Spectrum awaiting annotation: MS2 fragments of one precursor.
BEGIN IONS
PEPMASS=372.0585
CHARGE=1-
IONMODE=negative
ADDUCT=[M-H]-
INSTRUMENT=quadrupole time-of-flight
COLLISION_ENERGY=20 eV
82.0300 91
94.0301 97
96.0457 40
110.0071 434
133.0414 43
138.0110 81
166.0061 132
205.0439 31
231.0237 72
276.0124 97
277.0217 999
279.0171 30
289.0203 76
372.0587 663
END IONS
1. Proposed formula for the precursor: C18H15ClN3O2S-
2. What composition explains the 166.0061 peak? C8H5ClNO-
3. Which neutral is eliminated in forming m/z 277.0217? C5H5NO
4. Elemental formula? C18H16ClN3O2S
5. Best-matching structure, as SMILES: c1(CSc2ncccc2C(=O)NCc2cccc(Cl)c2)cc(C)on1
